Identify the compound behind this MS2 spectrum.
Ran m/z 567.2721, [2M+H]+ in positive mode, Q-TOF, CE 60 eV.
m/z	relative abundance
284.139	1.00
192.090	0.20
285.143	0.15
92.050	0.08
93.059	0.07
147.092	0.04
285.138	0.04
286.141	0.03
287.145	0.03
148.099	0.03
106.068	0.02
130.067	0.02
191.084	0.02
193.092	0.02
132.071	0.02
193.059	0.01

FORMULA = C16H17N3O2
SMILES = Cc1ccc(NCc2cccnc2)cc1N1CCOC1=O
